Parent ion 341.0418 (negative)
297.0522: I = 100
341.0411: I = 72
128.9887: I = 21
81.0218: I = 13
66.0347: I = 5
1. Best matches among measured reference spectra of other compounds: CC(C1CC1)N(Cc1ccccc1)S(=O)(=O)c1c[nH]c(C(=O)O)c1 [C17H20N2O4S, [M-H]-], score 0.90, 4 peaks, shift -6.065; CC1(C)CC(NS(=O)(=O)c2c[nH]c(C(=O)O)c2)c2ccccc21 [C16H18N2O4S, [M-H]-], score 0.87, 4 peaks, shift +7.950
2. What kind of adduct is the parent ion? [M-H]-
3. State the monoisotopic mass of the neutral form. 342.0486
4. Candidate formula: C14H12F2N2O4S
5. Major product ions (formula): 297.0522 C13H11F2N2O2S-, 128.9887 C4H3NO2S-, 81.0218 C4H3NO-, 66.0347 C4H4N-
6. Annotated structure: c1cccc2c1C(F)(F)CN(S(=O)(=O)c1c[nH]c(C(=O)O)c1)C2
7. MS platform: Bruker timsTOF Pro 2
8. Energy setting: 20/40/60 eV combined
9. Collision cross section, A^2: 253.2
